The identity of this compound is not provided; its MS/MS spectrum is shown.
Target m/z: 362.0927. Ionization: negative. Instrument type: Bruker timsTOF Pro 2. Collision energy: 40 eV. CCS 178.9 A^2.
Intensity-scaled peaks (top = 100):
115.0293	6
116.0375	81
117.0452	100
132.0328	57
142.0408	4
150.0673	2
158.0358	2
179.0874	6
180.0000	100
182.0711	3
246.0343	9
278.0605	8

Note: [M-H]- assumed; M = 362.0927 + 1.0073 = 363.1000 Da.
Of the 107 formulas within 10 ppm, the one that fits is C15H17N5O4S (-0.4 ppm, RDBE 10).
The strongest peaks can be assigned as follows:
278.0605 C12H12N3O3S-, loss of C3H4N2O
246.0343 C11H8N3O2S-, loss of C4H8N2O2
117.0452 C7H5N2-, loss of C8H11N3O4S
115.0293 C7H3N2-, loss of C8H13N3O4S
Candidate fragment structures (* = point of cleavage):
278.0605 *C1CC(OC)CN1S(=O)(=O)c1c[nH]c2ncccc12
246.0343 *C1CC(*)N(S(=O)(=O)c2c[nH]c3ncccc23)C1
117.0452 *c1c[nH]c2ncccc12
115.0293 *c1c[nH]c2ncccc12
We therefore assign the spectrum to COC1CC(c2nc(C)no2)N(S(=O)(=O)c2c[nH]c3ncccc23)C1, a compound of formula C15H17N5O4S.
